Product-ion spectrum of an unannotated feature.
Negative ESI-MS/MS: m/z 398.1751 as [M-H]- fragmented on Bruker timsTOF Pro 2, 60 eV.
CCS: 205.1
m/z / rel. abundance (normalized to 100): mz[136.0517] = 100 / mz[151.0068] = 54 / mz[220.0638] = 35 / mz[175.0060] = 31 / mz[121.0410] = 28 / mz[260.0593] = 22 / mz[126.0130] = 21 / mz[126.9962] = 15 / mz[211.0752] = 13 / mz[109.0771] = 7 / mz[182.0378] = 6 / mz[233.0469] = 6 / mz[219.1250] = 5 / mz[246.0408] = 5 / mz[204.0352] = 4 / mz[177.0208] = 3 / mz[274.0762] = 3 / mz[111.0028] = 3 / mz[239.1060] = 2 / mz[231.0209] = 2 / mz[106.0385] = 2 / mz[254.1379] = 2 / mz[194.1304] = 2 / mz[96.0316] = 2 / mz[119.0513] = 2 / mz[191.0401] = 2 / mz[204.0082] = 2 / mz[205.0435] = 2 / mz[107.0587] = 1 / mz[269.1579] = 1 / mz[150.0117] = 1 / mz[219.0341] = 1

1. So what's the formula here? C21H26ClN5O
2. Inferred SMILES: Cc1nn(-c2ccc(Cl)cc2)c(NC(=O)C(C)Cc2c(C)nn(C)c2C)c1C
